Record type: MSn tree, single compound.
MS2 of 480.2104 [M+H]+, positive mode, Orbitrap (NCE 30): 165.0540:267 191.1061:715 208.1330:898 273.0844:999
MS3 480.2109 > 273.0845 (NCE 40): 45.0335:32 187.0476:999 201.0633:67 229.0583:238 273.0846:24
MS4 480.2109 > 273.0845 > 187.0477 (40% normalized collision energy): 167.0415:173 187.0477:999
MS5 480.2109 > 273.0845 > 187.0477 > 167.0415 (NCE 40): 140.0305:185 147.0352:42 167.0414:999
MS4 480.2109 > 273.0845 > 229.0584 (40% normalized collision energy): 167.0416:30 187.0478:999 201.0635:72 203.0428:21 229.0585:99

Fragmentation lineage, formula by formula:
C24H29F3N3O4+ -(C12H17NO2)-> C12H12F3N2O2+ -(C4H6O2)-> C8H6F3N2+ -(FH)-> C8H5F2N2+
C24H29F3N3O4+ -(C12H17NO2)-> C12H12F3N2O2+ -(C2H4O)-> C10H8F3N2O+
1. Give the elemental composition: C24H28F3N3O4
2. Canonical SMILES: COc1ccc(C2CCCN2C(=O)Nc2cc(C(F)(F)F)ccc2N2CCOCC2)cc1OC
